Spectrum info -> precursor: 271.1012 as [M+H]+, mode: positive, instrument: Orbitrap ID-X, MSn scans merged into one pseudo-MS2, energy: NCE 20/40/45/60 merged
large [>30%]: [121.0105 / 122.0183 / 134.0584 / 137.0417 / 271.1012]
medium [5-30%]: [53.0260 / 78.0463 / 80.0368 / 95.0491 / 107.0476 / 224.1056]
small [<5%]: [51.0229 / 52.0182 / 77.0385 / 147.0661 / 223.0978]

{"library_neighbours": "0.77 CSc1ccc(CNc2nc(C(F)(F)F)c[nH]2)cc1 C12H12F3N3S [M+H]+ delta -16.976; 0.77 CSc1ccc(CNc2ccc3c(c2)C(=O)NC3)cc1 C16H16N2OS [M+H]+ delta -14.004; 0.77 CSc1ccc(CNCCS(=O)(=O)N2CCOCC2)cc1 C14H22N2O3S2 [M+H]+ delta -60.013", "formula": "C14H14N4S", "diagnostic_ions": "77.0385 = phenyl", "smiles": "CSc1ccc(CNc2cnc3[nH]ncc3c2)cc1"}
